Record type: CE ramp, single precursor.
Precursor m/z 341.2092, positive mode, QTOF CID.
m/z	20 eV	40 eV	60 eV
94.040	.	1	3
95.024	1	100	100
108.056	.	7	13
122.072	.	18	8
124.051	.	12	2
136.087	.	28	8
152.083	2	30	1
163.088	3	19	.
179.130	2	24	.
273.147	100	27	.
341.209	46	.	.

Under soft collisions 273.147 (C13H17N6O+) leads; under hard collisions 95.024 (C4H3N2O+) leads.
{"adduct": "[M+H]+", "formula": "C18H24N6O", "smiles": "O=C(c1ccnn1C1CCCC1)N1CCCN(c2ncccn2)CC1", "name": "1-(1-cyclopentyl-1H-pyrazole-5-carbonyl)-4-(pyrimidin-2-yl)-1,4-diazepane"}
